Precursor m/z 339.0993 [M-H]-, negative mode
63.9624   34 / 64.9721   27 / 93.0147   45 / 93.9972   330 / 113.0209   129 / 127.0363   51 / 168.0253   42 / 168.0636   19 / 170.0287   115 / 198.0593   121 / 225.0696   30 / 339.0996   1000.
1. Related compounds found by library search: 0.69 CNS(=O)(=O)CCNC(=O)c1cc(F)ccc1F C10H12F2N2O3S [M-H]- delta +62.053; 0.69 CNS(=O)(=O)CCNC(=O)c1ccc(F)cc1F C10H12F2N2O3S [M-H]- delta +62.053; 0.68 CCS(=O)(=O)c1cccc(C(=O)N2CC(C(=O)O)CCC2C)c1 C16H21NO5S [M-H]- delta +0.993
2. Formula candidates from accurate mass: C16H18F2N2O2S (+2.6 ppm), C15H20ClF3O3 (+3.7 ppm), C10H20N4O7S (+3.8 ppm), C8H15ClF2N10O (-6.2 ppm); 87 CHNOPSFCl formulas within 10 ppm
3. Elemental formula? C16H18F2N2O2S
4. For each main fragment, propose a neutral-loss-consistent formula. 198.0593 C9H12NO2S-; 170.0287 C7H8NO2S-; 127.0363 C7H5F2-; 113.0209 C6H3F2-; 93.9972 CH4NO2S-
5. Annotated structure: CNS(=O)(=O)c1cccc(C(C)NCc2ccc(F)c(F)c2)c1
6. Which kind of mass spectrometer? Bruker timsTOF Pro 2
7. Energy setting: 20/40/60 eV combined
8. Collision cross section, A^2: 178.6
